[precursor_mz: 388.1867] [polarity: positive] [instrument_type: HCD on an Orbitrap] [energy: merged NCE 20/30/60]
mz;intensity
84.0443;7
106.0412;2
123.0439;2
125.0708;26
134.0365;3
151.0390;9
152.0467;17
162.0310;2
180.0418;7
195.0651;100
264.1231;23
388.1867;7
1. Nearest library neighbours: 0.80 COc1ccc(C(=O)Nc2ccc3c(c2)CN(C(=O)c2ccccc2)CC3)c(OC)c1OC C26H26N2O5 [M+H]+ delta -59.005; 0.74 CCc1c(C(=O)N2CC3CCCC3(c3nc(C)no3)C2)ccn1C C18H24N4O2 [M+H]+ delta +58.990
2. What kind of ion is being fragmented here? [M+H]+
3. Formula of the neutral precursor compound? C20H25N3O5
4. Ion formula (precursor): C20H26N3O5+
5. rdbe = 10
6. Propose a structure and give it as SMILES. C1C(Oc2cc(C)nc(C)n2)CCN1C(=O)c1ccc(OC)c(OC)c1OC
7. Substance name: 2,4-dimethyl-6-{[1-(2,3,4-trimethoxybenzoyl)pyrrolidin-3-yl]oxy}pyrimidine
